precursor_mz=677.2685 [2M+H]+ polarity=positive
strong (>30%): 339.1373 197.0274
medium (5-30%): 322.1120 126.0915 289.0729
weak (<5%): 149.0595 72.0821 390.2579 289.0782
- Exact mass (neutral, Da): 338.1300
- Predicted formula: C16H22N2O4S
- Main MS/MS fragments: 339.1373 C16H23N2O4S+; 322.1120 C16H20NO4S+; 197.0274 C9H9O3S+; 126.0915 C7H12NO+
- Write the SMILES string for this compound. c1c(S(=O)(=O)NC2CCC(=O)NC2(C)C)ccc2c1CCCO2
- Instrument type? Bruker timsTOF Pro 2
- CE: 40 eV
- Collision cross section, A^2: 251.1
